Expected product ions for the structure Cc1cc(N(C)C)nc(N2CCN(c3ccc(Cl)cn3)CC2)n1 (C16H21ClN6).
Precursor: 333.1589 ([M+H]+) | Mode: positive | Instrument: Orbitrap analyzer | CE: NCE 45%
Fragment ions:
strong (>30%): 155.037 [C7H8ClN2+] 179.129 [C9H15N4+]
medium (5-30%): 181.053 [C9H10ClN2+] 333.159 [C16H22ClN6+]
weak (<5%): 205.145 [C11H17N4+]
